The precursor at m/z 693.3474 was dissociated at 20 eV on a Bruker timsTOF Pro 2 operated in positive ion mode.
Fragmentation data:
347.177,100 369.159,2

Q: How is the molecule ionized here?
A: [2M+H]+
Q: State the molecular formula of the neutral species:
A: C19H23FN2O3
